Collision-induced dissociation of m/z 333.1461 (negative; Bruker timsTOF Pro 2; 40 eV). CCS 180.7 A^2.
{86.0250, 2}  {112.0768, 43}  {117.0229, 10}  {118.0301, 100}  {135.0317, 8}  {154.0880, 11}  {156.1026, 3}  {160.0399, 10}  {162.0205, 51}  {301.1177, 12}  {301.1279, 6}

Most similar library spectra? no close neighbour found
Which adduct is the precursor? [M-H]-
Which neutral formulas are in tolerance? C17H22N2O5 (+1.5 ppm), C10H20ClFN10 (-3.4 ppm), C12H26Cl2F2N4 (+9.3 ppm); 48 CHNOPSFCl formulas within 10 ppm
Identify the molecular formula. C17H22N2O5
Which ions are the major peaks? 301.1177 C16H17N2O4-, 162.0205 C8H4NO3-, 160.0399 C9H6NO2-, 156.1026 C8H14NO2-, 154.0880 C8H12NO2-, 118.0301 C7H4NO-, 117.0229 C7H3NO-, 112.0768 C6H10NO-
Neutral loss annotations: CH4O (methanol) to 301.1177
Give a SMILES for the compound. C(CN1CCCCCC1=O)OC(=O)c1cccc(NC(=O)OC)c1
